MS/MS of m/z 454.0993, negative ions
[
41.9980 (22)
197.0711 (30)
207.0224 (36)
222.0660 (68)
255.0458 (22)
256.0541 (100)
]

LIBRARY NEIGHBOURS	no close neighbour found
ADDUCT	[M+Cl]-
FORMULA	C23H21N3O3S
PRECURSOR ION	C23H21ClN3O3S-
FRAGMENTS	41.9980 CNO-
DIAGNOSTIC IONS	41.9980 = cyanate
GROUPS	amide; lactam; methoxy; benzene ring; pyridine
SMILES	c1(NC(=O)CCc2cccc(OC)c2)ccc2c(c1)Sc1ncccc1C(=O)N2C
INSTRUMENT	Orbitrap ID-X
COLLISION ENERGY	NCE 60%
